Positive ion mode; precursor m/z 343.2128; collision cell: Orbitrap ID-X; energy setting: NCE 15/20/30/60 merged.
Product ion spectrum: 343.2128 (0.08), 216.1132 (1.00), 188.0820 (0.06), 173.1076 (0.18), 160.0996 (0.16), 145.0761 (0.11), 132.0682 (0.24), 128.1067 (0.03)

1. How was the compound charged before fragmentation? [M+H]+
2. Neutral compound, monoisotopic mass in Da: 342.2056
3. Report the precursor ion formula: C19H27N4O2+
4. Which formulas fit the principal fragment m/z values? 216.1132 C12H14N3O+, 173.1076 C11H13N2+, 160.0996 C10H12N2+, 145.0761 C9H9N2+, 132.0682 C8H8N2+
5. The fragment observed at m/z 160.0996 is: C10H12N2+
6. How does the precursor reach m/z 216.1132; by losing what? C7H13NO
7. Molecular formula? C19H26N4O2
8. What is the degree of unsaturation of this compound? 9
9. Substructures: urea; benzene ring; piperidine; imidazole
10. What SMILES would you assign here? CCn1c(CCNC(=O)N2CCC3(CCO3)CC2)nc2ccccc21
